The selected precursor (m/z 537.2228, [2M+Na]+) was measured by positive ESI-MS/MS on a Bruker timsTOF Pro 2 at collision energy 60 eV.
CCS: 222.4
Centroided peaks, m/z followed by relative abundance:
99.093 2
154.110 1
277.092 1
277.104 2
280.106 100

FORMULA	C14H15N3O2
SMILES	O=C(Nc1ccn(-c2ccccc2)n1)C1CCCO1
NAME	N-(1-phenyl-1H-pyrazol-3-yl)oxolane-2-carboxamide
